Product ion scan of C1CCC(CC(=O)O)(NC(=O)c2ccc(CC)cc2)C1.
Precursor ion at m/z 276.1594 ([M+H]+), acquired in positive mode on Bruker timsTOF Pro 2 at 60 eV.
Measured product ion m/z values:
strong (>30%): 79.055 [C6H7+] 77.040 [C6H5+] 105.071 [C8H9+] 103.055 [C8H7+] 133.067 [C9H9O+]
medium (5-30%): 81.070 [C6H9+]
weak (<5%): 84.082 [C5H10N+] 109.065 [C7H9O+]
Ion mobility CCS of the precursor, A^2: 166.3
